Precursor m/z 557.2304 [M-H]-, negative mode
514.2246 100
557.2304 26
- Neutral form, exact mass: 558.2391
- What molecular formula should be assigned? C30H31FN6O4
- Propose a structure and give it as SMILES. c1(C(=O)Nc2cc(C)c(OC)c(C)c2)nn(Cc2ccc(F)cc2)c2c1CN(C(=O)c1ccc[nH]1)CC2(C)C(N)=O
- Instrument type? Orbitrap ID-X
- Which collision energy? 20% (normalized)
